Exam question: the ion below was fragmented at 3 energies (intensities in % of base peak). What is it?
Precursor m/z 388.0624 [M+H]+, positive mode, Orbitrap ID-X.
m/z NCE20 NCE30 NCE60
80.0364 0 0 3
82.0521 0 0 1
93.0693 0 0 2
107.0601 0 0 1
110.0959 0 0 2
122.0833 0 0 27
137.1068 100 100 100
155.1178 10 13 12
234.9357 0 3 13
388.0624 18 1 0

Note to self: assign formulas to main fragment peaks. 234.9357 C5H4IN2O+; 137.1068 C8H13N2+; 122.0833 C7H10N2+
Neutral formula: C13H18IN5O
Structure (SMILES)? Cn1ncc(I)c1C(=O)NCc1cc(C(C)(C)C)n[nH]1
